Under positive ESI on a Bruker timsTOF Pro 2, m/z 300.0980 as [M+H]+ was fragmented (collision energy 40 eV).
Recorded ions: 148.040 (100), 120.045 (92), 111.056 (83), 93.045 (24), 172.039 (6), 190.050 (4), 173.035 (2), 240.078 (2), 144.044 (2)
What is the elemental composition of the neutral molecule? C15H13N3O4
Structure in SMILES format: O=C(CC1Oc2ccccc2NC1=O)Nc1cccnc1O
